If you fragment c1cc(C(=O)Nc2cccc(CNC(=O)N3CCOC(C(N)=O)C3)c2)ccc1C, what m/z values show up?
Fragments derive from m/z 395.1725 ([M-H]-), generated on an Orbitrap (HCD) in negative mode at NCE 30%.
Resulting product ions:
Abundant (> 30 %): 129.067 [C5H9N2O2-], 265.098 [C16H13N2O2-]
Less abundant (5–30 %): 41.998 [CNO-], 86.024 [C3H4NO2-], 111.056 [C5H7N2O-], 308.140 [C18H18N3O2-]
Low abundance (≤ 5 %): 72.009 [C2H2NO2-], 74.024 [C2H4NO2-]
